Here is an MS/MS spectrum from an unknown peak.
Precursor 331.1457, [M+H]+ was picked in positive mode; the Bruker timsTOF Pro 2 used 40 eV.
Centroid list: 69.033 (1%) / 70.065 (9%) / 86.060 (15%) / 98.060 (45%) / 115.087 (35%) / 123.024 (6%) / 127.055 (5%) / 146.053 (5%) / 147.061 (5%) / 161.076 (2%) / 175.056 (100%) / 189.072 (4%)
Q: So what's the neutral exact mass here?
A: 330.1380
Q: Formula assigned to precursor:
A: C18H20FN2O3+
Q: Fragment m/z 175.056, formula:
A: C11H8FO+
Q: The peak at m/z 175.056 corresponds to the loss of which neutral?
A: C7H12N2O2
Q: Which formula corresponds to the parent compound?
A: C18H19FN2O3
Q: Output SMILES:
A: c1cccc(-c2ccc(CCC(=O)N3CCC(C(N)=O)C3)o2)c1F
